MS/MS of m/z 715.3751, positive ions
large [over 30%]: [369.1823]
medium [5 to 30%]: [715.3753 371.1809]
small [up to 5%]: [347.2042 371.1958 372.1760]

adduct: [2M+Na]+
formula: C16H30N2O4S
instrument: Bruker timsTOF Pro 2
collision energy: 20 eV
ccs: 267.6
